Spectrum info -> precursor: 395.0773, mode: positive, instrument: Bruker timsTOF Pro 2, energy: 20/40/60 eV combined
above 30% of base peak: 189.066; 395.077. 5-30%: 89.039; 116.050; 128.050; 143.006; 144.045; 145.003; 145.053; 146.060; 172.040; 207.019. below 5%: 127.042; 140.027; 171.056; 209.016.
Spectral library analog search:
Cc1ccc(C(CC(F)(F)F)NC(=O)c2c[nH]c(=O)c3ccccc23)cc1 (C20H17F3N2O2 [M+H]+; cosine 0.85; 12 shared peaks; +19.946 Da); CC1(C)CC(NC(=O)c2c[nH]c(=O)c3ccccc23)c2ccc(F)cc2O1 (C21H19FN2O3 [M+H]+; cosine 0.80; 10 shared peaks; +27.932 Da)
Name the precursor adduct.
[M+H]+
Q: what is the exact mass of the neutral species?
394.0696
Formulas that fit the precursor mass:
C19H14ClF3N2O2 (+1.1 ppm), C24H17Cl2F (+2.3 ppm), C14H17ClF2N4O3S (+5.7 ppm); 214 CHNOPSFCl formulas within 10 ppm
Empirical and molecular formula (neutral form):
C19H14ClF3N2O2
What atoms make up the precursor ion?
C19H15ClF3N2O2+
Top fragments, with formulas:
207.019 C9H7ClF3+; 189.066 C10H9N2O2+; 172.040 C10H6NO2+
Neutral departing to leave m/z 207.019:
C10H8N2O2
Index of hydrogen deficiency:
12
Candidate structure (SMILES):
O=C(NC(CC(F)(F)F)c1ccc(Cl)cc1)c1c[nH]c(=O)c2ccccc12
